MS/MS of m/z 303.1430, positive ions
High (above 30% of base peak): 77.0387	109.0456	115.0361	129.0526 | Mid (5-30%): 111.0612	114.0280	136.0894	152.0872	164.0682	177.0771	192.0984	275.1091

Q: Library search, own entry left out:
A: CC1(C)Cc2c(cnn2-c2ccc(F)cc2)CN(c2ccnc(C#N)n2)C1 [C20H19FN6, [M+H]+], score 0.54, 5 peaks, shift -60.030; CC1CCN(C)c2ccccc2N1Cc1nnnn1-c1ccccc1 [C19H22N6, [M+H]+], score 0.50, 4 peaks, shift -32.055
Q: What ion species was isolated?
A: [M+H]+
Q: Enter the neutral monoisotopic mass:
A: 302.1354
Q: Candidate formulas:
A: C13H17F3N4O (+0.9 ppm), C10H24ClFN4OS (+4.6 ppm), C12H22ClF3N2O (-5.1 ppm), C13H20F2N4S (-6.5 ppm), C12H25Cl2FN2O (+9.7 ppm); 34 CHNOPSFCl formulas within 10 ppm
Q: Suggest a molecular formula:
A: C13H17F3N4O
Q: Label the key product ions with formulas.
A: 177.0771 C8H9N4O+; 152.0872 C9H11FN+; 77.0387 C6H5+
Q: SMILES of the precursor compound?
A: Cn1nncc1C(=O)N1CCC(C(F)(F)F)C2(CCC2)C1
Q: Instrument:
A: Bruker timsTOF Pro 2
Q: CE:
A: 60 eV
Q: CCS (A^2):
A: 191.6
